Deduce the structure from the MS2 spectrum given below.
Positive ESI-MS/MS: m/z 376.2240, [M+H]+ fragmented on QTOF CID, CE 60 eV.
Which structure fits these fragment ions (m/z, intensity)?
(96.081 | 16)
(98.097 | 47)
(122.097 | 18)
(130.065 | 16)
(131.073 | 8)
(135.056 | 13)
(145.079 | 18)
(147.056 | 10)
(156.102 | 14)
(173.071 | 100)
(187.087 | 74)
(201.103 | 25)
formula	C20H29N3O4
smiles	O=c1[nH]c2ccccc2n1C1CCN(CC(O)COC2CCOCC2)CC1
